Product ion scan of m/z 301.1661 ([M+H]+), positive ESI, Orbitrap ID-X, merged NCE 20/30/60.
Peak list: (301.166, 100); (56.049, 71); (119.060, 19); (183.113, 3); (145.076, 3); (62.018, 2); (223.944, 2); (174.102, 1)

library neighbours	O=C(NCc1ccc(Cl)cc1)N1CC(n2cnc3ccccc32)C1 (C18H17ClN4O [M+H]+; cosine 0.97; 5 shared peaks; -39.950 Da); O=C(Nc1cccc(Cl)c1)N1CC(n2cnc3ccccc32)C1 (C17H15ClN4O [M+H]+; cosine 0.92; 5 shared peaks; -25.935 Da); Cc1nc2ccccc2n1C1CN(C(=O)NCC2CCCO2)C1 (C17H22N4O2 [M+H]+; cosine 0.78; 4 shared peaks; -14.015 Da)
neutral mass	300.1586
candidate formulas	C16H20N4O2 (+0.7 ppm), C9H20N10S (-1.6 ppm), C13H24ClF3N2 (+2.7 ppm), C11H20F4N4O (+5.0 ppm); 13 CHNOPSFCl formulas within 5 ppm
formula	C16H20N4O2
smiles	c1cccc2c1ncn2C1CN(C(=O)NC2CCOCC2)C1
